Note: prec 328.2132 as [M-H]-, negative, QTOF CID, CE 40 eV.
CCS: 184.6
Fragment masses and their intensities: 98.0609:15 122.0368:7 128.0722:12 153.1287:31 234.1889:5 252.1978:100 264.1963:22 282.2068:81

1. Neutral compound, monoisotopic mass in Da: 329.2216
2. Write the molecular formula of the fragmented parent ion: C18H26N5O-
3. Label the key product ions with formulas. 98.0609 C5H8NO-
4. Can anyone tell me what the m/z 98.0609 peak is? C5H8NO-
5. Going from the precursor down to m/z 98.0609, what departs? C13H18N4
6. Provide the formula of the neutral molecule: C18H27N5O
7. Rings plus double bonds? 8
8. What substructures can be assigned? tertiary amine; pyridine; piperidine
9. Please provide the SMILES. CCCn1c(C)nnc1CN1CCC(Oc2ccc(C)cn2)CC1
